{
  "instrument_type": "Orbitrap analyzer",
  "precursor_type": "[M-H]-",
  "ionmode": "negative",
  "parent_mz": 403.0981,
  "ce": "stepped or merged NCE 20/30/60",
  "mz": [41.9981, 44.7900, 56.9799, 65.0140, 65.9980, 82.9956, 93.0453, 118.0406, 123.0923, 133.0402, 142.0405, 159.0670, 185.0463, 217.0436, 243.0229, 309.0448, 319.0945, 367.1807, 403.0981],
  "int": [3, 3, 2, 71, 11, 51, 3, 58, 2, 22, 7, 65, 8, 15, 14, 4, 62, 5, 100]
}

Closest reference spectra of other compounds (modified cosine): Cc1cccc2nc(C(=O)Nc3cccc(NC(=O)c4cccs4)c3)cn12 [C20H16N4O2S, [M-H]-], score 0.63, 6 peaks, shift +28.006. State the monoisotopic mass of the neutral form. 404.1055. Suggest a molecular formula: C20H16N6O2S. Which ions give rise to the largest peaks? 319.0945 C16H11N6O2-; 217.0436 C11H9N2OS-; 133.0402 C7H5N2O-; 82.9956 C4H3S-; 65.0140 C3HN2-. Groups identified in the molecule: amide, benzene ring, pyridine, thiophene, pyrazole. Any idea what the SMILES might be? Nc1c(C(=O)Nc2cccc(NC(=O)c3cccs3)c2)cnn1-c1ccccn1.
